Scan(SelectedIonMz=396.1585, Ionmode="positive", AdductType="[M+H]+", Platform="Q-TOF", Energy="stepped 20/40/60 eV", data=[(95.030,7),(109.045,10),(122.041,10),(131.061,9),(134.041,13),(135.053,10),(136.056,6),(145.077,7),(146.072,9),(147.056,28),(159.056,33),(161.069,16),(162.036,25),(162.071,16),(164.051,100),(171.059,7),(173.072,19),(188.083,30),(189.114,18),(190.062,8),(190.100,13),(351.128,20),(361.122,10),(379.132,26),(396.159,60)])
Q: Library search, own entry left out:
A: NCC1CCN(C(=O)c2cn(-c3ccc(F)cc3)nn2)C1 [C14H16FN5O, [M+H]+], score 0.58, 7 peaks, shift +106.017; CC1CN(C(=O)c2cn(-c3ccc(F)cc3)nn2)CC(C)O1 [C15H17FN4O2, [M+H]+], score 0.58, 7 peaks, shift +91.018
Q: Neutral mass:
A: 395.1506
Q: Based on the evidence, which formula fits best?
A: C19H18FN7O2
Q: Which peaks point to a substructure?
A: 109.045 = fluorobenzyl
Q: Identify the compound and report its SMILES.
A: NC(=O)c1cccnc1N1CCN(C(=O)c2cn(-c3ccc(F)cc3)nn2)CC1
